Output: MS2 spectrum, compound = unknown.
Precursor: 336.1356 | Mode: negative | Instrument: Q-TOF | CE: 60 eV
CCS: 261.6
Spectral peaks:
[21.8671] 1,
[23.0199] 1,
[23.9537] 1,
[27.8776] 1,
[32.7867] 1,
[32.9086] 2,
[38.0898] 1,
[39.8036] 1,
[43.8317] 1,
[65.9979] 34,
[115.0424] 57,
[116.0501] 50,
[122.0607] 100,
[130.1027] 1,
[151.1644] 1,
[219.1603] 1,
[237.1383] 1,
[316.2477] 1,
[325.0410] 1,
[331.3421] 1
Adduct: [M-H]-
Formula: C19H19N3O3
Name: N-[(4,6-dimethyl-2-oxo-1,2-dihydropyridin-3-yl)methyl]-5-methyl-3-phenyl-1,2-oxazole-4-carboxamide
Smiles: Cc1cc(C)c(CNC(=O)c2c(-c3ccccc3)noc2C)c(=O)[nH]1
